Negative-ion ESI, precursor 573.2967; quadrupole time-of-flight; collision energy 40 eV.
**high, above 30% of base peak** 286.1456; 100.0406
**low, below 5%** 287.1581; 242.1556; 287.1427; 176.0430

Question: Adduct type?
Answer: [2M-H]-
Question: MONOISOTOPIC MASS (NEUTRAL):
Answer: 287.1521
Question: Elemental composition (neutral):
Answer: C17H21NO3
Question: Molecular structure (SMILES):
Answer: CC1(C)CCC(C(=O)NC2(C(=O)O)CC2)c2ccccc21
